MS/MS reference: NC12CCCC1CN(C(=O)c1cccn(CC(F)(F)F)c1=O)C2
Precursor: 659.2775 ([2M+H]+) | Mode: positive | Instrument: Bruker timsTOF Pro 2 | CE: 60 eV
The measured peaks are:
MID-SIZE PEAKS [5-30%] | 93.070 [C7H9+] 221.052
BIG PEAKS [above 30% of base peak] | 110.097 [C7H12N+] 330.143 [C15H19F3N3O2+]
